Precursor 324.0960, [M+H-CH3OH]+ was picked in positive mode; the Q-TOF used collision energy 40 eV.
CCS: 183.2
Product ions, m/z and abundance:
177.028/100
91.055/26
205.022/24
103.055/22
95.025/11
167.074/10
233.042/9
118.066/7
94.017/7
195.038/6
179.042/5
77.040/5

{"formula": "C16H16F3N3O3", "smiles": "N(CC(OC)c1ccccc1)C(=O)c1ccc(OCC(F)(F)F)nn1"}
